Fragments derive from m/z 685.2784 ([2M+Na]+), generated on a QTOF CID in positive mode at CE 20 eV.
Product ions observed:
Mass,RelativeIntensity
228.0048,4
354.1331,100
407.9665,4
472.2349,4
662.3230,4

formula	C19H17N5O
fragments	354.1331 C19H17N5NaO+
